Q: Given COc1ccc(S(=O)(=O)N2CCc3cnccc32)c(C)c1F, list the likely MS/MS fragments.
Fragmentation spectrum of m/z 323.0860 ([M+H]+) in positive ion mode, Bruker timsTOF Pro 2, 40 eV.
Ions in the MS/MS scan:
# intense (over 30%)
119.061, 93.058, 120.069
# moderate (5 to 30%)
139.056
# faint (up to 5%)
323.086, 92.050
Collision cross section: 170.9
